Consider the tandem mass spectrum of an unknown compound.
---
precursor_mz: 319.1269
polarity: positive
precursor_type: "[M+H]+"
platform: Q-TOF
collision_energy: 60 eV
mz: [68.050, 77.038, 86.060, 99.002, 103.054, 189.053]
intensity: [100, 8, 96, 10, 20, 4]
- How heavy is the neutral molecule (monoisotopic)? 318.1191
- Calculated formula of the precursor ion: C14H18F3N2O3+
- Give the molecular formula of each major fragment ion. 103.054 C8H7+, 86.060 C4H8NO+, 68.050 C4H6N+
- Fragment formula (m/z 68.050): C4H6N+
- What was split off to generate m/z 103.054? C6H11F3N2O3
- Marker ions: 77.038 = phenyl
- What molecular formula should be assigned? C14H17F3N2O3
- What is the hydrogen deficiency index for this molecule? 6
- Substructures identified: amide, alcohol, secondary amine, benzene ring, pyrrolidine, trifluoromethyl
- Propose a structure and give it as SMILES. O=C(NCCc1ccc(OC(F)(F)F)cc1)C1CC(O)CN1
